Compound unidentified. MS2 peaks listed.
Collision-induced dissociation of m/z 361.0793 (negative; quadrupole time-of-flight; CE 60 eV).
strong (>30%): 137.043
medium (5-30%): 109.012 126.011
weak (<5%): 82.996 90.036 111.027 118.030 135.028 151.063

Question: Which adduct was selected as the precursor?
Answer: [M-H]-
Question: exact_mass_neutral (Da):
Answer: 362.0856
Question: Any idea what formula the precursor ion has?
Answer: C18H18ClN2O2S-
Question: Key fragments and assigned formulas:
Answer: 137.043 C8H9S-, 126.011 C6H5ClN-, 109.012 C6H5S-, 90.036 C6H4N-, 82.996 C4H3S-
Question: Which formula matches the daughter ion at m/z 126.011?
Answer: C6H5ClN-
Question: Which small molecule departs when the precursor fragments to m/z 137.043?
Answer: C10H9ClN2O2
Question: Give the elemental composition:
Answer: C18H19ClN2O2S
Question: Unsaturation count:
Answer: 10
Question: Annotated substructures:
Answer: amide; benzene ring; thiophene; aryl chloride
Question: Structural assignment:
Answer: s1c(C(=O)N(C)CC(=O)Nc2ccccc2Cl)cc2c1CCCC2
